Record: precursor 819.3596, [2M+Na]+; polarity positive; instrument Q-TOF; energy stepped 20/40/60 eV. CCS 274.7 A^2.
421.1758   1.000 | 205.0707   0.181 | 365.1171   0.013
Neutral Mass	398.1867
Formula	C20H23FN6O2
Fragments	421.1758 C20H23FN6NaO2+
